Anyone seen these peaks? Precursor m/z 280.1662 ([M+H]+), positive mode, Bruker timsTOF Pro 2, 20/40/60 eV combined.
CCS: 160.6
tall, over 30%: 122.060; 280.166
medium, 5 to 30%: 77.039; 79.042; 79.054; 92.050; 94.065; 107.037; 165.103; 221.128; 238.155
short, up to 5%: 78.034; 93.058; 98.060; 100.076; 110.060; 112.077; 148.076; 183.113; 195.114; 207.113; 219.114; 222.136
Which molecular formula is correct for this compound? C14H21N3O3. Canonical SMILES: COc1cccc(CN2CCOC(CNC(C)=O)C2)n1.
